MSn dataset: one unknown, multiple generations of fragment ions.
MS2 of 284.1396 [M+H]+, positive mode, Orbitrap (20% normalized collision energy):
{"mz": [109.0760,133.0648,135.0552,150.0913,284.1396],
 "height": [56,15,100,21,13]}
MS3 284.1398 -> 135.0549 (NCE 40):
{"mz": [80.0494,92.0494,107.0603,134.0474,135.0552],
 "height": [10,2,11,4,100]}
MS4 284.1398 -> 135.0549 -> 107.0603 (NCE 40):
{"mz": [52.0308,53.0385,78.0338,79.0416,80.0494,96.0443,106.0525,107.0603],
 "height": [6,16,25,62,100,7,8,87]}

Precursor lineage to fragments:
C16H18N3O2+ -(C9H11NO)-> C7H7N2O+ -(CO)-> C6H7N2+
- Anyone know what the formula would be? C16H17N3O2
- Structural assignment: Cc1cnccc1NC(=O)NC1c2ccccc2CC1O
